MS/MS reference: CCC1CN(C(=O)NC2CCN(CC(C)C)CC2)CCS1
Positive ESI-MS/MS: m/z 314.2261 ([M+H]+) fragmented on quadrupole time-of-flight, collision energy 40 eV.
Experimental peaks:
mz, rel_int
84.0812, 22
86.0965, 2
87.0267, 3
98.0966, 3
104.0170, 8
115.0582, 9
116.0171, 7
125.1203, 2
127.0872, 15
132.0849, 6
138.1285, 4
140.1440, 63
158.0642, 7
183.1498, 100
241.1378, 3
